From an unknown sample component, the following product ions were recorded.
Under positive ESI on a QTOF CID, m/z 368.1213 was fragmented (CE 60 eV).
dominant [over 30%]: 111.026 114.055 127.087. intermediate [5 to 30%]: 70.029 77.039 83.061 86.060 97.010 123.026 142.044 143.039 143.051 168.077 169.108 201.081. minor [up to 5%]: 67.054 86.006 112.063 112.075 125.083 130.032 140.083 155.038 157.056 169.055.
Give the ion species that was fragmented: [M+H]+. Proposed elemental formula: C15H21N5O2S2. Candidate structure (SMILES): Cn1c(SCC(=O)NCCc2cccs2)nnc1N1CCOCC1. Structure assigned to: 2-{[4-methyl-5-(morpholin-4-yl)-4H-1,2,4-triazol-3-yl]sulfanyl}-N-[2-(thiophen-2-yl)ethyl]acetamide.
